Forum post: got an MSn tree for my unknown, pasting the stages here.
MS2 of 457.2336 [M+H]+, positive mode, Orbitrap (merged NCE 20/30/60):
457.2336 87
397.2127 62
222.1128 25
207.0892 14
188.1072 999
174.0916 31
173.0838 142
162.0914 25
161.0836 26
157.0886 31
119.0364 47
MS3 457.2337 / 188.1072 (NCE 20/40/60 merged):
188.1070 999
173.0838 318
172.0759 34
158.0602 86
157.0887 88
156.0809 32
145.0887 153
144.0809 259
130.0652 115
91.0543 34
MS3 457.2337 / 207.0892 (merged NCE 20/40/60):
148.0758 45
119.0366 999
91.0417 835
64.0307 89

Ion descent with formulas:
C25H33N2O6+, minus C13H19NO5 gives C12H14NO+
C25H33N2O6+, minus C14H20NO3 gives C11H13NO3+
1. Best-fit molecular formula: C25H32N2O6
2. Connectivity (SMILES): O(C(C)=O)C1C2(CC)C=CCN3CCC4(c5ccc(OC)cc5N(C)C4C1(O)C(=O)OC)C32
3. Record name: Vindoline
4. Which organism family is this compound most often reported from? Apocynaceae
